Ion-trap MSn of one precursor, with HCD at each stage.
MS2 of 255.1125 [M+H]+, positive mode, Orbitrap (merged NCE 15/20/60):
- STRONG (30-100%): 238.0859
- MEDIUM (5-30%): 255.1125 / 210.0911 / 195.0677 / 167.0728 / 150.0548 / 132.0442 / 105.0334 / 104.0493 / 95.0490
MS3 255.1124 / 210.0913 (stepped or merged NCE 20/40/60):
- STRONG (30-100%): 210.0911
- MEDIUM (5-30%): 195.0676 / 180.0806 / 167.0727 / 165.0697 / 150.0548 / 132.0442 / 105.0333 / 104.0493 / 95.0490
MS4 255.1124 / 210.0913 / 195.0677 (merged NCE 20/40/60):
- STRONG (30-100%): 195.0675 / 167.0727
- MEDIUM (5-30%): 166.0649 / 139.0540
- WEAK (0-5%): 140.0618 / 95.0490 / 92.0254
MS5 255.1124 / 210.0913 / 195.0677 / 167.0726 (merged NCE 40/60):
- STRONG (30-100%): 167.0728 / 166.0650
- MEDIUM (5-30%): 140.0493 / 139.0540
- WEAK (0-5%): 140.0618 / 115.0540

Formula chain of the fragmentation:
C15H15N2O2+, minus CH3NO gives C14H12NO+, minus CH3 gives C13H9NO+, minus CO gives C12H9N+
1. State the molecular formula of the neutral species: C15H14N2O2
2. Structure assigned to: Nepafenac
3. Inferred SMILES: NC(=O)Cc1cccc(C(=O)c2ccccc2)c1N
